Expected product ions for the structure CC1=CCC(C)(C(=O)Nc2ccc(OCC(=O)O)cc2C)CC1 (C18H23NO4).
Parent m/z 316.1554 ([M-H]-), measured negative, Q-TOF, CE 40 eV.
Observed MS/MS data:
large (>30%)	121.0531 [C7H7NO-]	258.1508 [C16H20NO2-]
medium (5-30%)	134.0243 [C7H4NO2-]	148.0404 [C8H6NO2-]	190.0874 [C11H12NO2-]	243.1265 [C15H17NO2-]
small (<5%)	107.0508 [C7H7O-]
Ion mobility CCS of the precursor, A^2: 193.7
